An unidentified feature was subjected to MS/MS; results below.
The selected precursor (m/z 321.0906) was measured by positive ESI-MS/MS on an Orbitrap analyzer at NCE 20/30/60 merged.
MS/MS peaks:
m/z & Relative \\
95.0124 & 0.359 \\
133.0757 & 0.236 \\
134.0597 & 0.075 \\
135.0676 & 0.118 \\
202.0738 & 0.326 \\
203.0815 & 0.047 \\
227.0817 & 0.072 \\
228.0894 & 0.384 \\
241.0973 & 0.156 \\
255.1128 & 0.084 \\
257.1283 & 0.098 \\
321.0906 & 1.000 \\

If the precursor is [M+H]+, then M = 321.0906 - 1.0073 = 320.0833 Da.
We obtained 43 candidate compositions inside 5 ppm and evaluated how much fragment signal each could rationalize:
C15H16N2O4S +0.8 ppm, 100%
C12H17FN2O5S -2.8 ppm, 98%
C10H17ClN6O2S +3.4 ppm, 100%
C9H17N6O3PS +4.0 ppm, 92%
Tie-break: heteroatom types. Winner C15H16N2O4S (+0.8 ppm, RDBE 9); runner-up C10H17ClN6O2S needs more element kinds.
The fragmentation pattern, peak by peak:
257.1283 C15H17N2O2+, loss of sulfur dioxide (O2S)
255.1128 C15H15N2O2+, loss of H2O2S
241.0973 C14H13N2O2+, loss of CH4O2S
228.0894 C13H12N2O2+, loss of C2H5O2S
202.0738 C11H10N2O2+, loss of C4H7O2S
133.0757 C8H9N2+, loss of C7H8O4S
95.0124 C5H3O2+, loss of C10H14N2O2S
Proposed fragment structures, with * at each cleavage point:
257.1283 *CCCCN(*)c1ccc(NC(=O)c2ccco2)cc1
255.1128 *CCCCN(*)c1ccc(NC(=O)c2ccco2)cc1
241.0973 *CCCN(*)c1ccc(NC(=O)c2ccco2)cc1
228.0894 *CCN(*)c1ccc(NC(=O)c2ccco2)cc1
Formula C15H16N2O4S - structure O=C(Nc1ccc(N2CCCCS2(=O)=O)cc1)c1ccco1.
